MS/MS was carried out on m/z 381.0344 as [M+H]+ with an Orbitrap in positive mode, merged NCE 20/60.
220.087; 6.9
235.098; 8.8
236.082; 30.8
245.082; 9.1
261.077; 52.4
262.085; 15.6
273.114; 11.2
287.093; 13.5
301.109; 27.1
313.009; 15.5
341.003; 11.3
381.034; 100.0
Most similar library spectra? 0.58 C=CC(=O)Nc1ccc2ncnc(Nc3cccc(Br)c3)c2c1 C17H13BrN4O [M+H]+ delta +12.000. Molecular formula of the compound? C18H13BrN4O. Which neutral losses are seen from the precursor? BrH (hydrogen bromide) to 301.109. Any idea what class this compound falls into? Benzodiazines. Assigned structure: CC#CC(=O)Nc1ccc2ncnc(Nc3cccc(Br)c3)c2c1.
